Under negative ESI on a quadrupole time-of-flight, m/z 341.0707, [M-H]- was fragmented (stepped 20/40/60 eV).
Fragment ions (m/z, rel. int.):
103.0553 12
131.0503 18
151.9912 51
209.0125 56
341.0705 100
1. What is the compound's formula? C18H15ClN2O3
2. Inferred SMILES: c1ccc2oc(C(=O)Nc3ccc(Cl)c(C(=O)NC)c3)c(C)c2c1
3. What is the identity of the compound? N-[4-chloro-3-(methylcarbamoyl)phenyl]-3-methyl-1-benzofuran-2-carboxamide
